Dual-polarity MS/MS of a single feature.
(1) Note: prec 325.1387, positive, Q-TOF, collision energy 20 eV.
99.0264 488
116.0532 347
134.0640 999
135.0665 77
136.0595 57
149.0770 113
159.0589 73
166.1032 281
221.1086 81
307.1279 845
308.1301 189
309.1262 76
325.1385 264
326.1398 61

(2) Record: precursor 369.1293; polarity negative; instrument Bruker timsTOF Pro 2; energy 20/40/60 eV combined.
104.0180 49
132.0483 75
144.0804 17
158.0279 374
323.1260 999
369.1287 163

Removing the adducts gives 324.1314 from 325.1387 as [M+H]+; 324.1311 from 369.1293 as [M+HCOO]-.
{"formula": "C16H21FN2O2S", "fragments": "from the [M+H]+ precursor, 307.1279 C16H20FN2OS+, 166.1032 C10H13FN+, 134.0640 C5H12NOS+, 116.0532 C5H10NS+, 99.0264 C5H7S+", "smiles": "O=C(NCC1(O)CCSC1)NCC1(c2ccccc2F)CC1"}
